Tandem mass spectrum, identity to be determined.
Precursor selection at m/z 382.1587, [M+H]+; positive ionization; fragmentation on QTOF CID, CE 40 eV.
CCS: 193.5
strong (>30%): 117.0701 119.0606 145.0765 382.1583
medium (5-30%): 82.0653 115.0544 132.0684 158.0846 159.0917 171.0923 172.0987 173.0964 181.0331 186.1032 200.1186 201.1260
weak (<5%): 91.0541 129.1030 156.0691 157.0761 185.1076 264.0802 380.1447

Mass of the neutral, [M+H]+ basis: 382.1587 - 1.0073 = 381.1514 Da
With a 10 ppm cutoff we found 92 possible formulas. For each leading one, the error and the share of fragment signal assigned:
C21H23N3O2S +0.9 ppm, 96%
C18H24FN3O3S -2.1 ppm, 98%
C16H18F3N7O -2.8 ppm, 98%
C18H21F2N3O4 +3.7 ppm, 97%
No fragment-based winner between C21H23N3O2S and C16H18F3N7O; C21H23N3O2S is assigned (+0.9 ppm, RDBE 12).
How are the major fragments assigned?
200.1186 C12H14N3+, loss of C9H10O2S
158.0846 C10H10N2+, loss of C11H14NO2S
145.0765 C9H9N2+, loss of C12H15NO2S
119.0606 C7H7N2+, loss of C14H17NO2S
117.0701 C9H9+, loss of C12H15N3O2S
Everything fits 2-[1-(2,3-dihydro-1H-indene-5-sulfonyl)piperidin-4-yl]-1H-1,3-benzodiazole, C21H23N3O2S, SMILES O=S(=O)(c1ccc2c(c1)CCC2)N1CCC(c2nc3ccccc3[nH]2)CC1.
